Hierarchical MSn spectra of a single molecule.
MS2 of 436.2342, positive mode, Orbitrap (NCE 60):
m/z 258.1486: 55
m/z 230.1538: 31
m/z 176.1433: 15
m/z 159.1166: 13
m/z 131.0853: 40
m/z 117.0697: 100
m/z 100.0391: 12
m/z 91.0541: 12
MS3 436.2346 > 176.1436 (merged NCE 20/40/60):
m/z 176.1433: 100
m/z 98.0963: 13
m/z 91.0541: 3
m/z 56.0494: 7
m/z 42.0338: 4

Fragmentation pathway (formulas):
C24H30N5O3+ -(C12H12N4O3)-> C12H18N+
Question: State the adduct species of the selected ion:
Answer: [M+H]+
Question: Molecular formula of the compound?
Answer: C24H29N5O3
Question: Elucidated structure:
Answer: c12nc(NC(=O)CCC(=O)N3CCC(C)(c4ccccc4)CC3)ccc1n(C)c(=O)n2C
